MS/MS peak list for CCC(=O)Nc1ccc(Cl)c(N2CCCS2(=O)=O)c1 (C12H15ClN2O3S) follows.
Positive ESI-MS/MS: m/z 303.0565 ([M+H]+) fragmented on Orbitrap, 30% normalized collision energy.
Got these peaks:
> 30 %: 155.037,211.063
5–30 %: 62.018,165.007,247.030,303.056
≤ 5 %: 61.011,164.026,183.068,237.079
